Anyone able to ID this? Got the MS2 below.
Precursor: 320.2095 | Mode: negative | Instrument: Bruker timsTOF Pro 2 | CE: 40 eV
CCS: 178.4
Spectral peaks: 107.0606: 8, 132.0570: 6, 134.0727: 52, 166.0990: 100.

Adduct [M-H]- -> M = 320.2095 + 1.0073 = 321.2168 Da
Candidates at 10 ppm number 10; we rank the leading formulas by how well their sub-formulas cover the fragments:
C16H27N5O2 +0.9 ppm, 100%
C14H26F3N5 +8.5 ppm, 65%
C11H28ClN9 +3.6 ppm, 60%
C16H32FNO2S +9.3 ppm, 60%
C15H31NO6 +5.1 ppm, 5%
The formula C16H27N5O2 best accounts for the observed fragments, at +0.9 ppm and RDBE 6.
MS2 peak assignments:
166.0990 C8H12N3O-, loss of C8H14N2O
134.0727 C7H8N3-, loss of C9H18N2O2
132.0570 C7H6N3-, loss of C9H20N2O2
107.0606 C6H7N2-, loss of C10H19N3O2
ID: COC1CC(c2ncc[nH]2)N(CCC(=O)N2CCN(C)CC2)C1  FORMULA: C16H27N5O2
